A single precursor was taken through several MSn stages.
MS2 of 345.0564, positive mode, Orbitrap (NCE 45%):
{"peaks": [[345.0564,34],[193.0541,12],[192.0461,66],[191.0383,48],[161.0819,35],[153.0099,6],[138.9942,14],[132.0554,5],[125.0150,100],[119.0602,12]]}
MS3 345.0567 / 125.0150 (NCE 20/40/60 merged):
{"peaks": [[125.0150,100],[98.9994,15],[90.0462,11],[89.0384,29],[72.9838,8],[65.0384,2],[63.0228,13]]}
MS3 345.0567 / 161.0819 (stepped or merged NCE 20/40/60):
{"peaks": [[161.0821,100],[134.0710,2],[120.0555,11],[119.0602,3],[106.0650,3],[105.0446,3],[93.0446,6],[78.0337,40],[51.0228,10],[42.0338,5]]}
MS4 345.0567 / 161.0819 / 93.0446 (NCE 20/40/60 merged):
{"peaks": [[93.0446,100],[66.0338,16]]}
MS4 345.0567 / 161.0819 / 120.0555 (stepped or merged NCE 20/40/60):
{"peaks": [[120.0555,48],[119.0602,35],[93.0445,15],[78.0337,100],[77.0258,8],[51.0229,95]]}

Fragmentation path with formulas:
C16H14ClN4OS+, minus C9H8N4OS gives C7H6Cl+
C16H14ClN4OS+, minus C8H5ClOS gives C8H9N4+, minus C2H3N gives C6H6N3+
What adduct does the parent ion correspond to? [M+H]+
Molecular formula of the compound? C16H13ClN4OS
Annotation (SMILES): Cn1c(SCC(=O)c2ccc(Cl)cc2)nnc1-c1cccnc1
